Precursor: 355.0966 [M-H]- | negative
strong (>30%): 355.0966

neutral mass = 356.1040
formula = C18H17ClN4O2
precursor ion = C18H16ClN4O2-
instrument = Orbitrap ID-X
collision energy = 20% (normalized)
